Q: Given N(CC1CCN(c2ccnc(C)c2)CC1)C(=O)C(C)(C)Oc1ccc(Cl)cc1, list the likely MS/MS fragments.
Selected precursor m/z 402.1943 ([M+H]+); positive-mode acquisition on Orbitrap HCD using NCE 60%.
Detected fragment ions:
175.123 100
204.150 47
121.076 41
189.139 37
274.192 28
135.091 11
216.150 10
122.084 6
